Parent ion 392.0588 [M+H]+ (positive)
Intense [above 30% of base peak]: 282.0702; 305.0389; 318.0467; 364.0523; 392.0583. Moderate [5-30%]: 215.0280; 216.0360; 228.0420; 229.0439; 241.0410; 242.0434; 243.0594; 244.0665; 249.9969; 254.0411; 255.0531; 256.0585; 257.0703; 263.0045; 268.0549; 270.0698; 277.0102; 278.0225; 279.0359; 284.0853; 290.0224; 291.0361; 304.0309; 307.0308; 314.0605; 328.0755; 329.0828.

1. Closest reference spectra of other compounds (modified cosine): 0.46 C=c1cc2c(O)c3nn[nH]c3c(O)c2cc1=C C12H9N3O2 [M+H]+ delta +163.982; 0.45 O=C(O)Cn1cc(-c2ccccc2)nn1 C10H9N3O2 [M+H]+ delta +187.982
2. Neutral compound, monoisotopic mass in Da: 391.0506
3. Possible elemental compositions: C16H14ClN5O3S (+2.4 ppm), C11H14N5O9P (-3.6 ppm), C14H16ClFN3O5P (+3.9 ppm); 187 CHNOPSFCl formulas within 10 ppm
4. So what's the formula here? C16H14ClN5O3S
5. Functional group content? carboxylic acid; thiophene; pyrimidine
6. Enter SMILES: O=C(O)Cn1cc(C=C(Cl)c2nc3sc4c(c3c(=O)[nH]2)CCCC4)nn1
7. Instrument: Bruker timsTOF Pro 2
8. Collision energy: stepped 20/40/60 eV
9. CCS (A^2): 195.2
